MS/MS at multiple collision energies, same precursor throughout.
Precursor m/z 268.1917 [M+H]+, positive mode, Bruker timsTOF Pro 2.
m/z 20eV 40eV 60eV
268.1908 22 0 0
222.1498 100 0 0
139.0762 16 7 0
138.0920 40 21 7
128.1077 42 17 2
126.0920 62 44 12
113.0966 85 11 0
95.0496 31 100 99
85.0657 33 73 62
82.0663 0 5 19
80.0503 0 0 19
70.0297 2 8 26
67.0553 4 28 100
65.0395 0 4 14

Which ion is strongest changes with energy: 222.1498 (C13H20NO2+) at the low end, 67.0553 (C5H7+) at the high end.
State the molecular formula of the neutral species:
C15H25NO3
Putative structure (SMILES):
C(C)OC1(C(=O)N2CCOCC3(CC3)C2)CCCC1
